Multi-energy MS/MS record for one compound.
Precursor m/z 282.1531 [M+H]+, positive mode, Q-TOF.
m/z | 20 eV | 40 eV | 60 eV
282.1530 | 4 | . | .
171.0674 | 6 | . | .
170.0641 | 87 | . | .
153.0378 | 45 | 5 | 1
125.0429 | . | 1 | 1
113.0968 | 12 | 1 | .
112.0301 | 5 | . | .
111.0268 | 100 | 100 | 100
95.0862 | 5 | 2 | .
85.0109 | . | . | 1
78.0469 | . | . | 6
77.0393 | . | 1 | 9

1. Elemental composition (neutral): C15H23NO2S
2. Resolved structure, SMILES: c1cc(C)sc1CCC(=O)NC1(CC)CCOCC1
